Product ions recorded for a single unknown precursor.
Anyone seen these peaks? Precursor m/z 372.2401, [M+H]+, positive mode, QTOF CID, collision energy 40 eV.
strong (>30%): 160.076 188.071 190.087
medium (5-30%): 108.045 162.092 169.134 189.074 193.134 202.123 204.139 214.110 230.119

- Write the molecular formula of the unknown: C20H29N5O2
- What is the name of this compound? [(1-{5-ethyl-1-[4-(propan-2-yloxy)phenyl]-1H-1,2,3-triazole-4-carbonyl}pyrrolidin-3-yl)methyl](methyl)amine
- Candidate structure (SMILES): CCc1c(C(=O)N2CCC(CNC)C2)nnn1-c1ccc(OC(C)C)cc1
